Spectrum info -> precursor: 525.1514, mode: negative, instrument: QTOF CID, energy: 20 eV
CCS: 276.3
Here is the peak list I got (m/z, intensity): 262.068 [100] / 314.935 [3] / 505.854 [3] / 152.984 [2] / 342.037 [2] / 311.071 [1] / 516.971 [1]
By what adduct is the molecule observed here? [2M-H]-
Neutral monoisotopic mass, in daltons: 263.0794
What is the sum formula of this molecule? C13H13NO5
Compound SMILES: O=C(O)C1CCN(C(=O)c2ccc3c(c2)OCO3)C1
